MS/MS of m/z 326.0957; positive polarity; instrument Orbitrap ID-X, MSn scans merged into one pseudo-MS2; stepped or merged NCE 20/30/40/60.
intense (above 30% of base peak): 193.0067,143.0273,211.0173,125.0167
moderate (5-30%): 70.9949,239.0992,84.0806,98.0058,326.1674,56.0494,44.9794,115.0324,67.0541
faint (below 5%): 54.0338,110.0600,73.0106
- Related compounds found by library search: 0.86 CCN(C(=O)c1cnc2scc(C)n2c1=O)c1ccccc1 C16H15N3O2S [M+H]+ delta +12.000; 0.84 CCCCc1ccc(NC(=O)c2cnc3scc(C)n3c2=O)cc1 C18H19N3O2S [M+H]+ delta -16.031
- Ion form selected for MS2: [M+H]+
- What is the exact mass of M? 325.0885
- Possible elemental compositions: C17H15N3O2S (-0.2 ppm), C11H14F3N3O5 (-0.4 ppm), C15H17FNO4P (+1.5 ppm), C11H20ClF4NOS (-1.9 ppm), C10H18ClFN5O2P (+4.2 ppm); 31 CHNOPSFCl formulas within 5 ppm
- What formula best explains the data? C17H15N3O2S
- Give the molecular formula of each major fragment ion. 193.0067 C8H5N2O2S+, 125.0167 C5H5N2S+, 56.0494 C3H6N+, 54.0338 C3H4N+
- SMILES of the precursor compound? c1cccc2c1N(C(=O)c1cnc3scc(C)n3c1=O)CCC2
